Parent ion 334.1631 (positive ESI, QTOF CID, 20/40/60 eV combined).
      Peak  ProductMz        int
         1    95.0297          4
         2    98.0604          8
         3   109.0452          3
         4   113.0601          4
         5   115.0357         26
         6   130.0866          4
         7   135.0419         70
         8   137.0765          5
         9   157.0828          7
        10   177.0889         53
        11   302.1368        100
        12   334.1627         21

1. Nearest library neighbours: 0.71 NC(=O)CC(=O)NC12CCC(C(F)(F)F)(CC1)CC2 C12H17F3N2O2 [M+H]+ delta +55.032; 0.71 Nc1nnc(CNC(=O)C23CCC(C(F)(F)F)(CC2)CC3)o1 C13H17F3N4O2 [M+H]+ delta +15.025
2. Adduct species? [M+H]+
3. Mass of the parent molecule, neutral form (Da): 333.1552
4. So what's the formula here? C16H22F3NO3
5. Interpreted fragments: 302.1368 C15H19F3NO2+, 177.0889 C9H12F3+, 135.0419 C6H6F3+
6. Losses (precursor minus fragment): CH4O (methanol) to 302.1368
7. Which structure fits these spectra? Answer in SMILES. COC(=O)C1(CNC(=O)C2C3CCC(CC3)C2C(F)(F)F)CC1
